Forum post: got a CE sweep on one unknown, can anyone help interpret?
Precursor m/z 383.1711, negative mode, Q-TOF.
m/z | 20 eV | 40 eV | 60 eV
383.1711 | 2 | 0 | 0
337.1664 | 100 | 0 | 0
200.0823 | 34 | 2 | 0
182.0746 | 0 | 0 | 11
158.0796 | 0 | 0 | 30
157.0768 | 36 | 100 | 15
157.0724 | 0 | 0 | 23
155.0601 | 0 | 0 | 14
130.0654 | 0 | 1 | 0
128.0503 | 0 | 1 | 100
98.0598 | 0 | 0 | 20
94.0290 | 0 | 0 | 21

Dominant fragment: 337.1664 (C19H21N4O2-) at low energy, 128.0503 (C9H6N-) at high energy.
{"adduct": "[M+HCOO]-", "fragments": "337.1664 C19H21N4O2-; 200.0823 C11H10N3O-; 157.0768 C10H9N2-; 155.0601 C10H7N2-; 128.0503 C9H6N-; 98.0598 C5H8NO-; 94.0290 C5H4NO-", "formula": "C19H22N4O2", "smiles": "CCc1noc(CC)c1CNC(=O)NCc1ccc2ncccc2c1", "name": "3-[(3,5-diethyl-1,2-oxazol-4-yl)methyl]-1-[(quinolin-6-yl)methyl]urea"}
